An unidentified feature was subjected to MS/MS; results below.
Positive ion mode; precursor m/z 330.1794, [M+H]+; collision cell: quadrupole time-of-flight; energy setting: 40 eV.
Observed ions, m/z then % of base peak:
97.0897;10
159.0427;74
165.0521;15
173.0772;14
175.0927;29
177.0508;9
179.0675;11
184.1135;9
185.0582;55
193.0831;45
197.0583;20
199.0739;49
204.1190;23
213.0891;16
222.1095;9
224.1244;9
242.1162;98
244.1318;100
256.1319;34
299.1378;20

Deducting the [M+H]+ adduct from the precursor gives 330.1794 - 1.0073 = 329.1721 Da.
Accurate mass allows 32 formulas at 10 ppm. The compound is C16H22F3N3O (+1.9 ppm, 6 rings plus double bonds).
Major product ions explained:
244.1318 C13H17F3N+, loss of C3H6N2O
242.1162 C13H15F3N+, loss of C3H8N2O
199.0739 C11H10F3+, loss of C5H13N3O
185.0582 C10H8F3+, loss of C6H15N3O
159.0427 C8H6F3+, loss of C8H17N3O
Fragmentation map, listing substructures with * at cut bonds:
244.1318 *C1CCCN(C)C1c1ccc(C(F)(F)F)cc1
242.1162 *C1CCCN(C)C1c1ccc(C(F)(F)F)cc1
159.0427 *C(*)c1ccc(C(F)(F)F)cc1
The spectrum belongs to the C16H22F3N3O compound CNC(=O)NCC1CCCN(C)C1c1ccc(C(F)(F)F)cc1.
